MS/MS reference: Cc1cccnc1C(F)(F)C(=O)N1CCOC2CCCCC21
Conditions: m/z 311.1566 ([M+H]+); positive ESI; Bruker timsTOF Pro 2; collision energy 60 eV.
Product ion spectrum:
mz <- c(142.0466, 92.0497, 122.0403, 102.0343, 135.0481, 115.0357, 78.0340, 95.0295)
intensity <- c(100, 43, 11, 10, 9, 7, 5, 4)
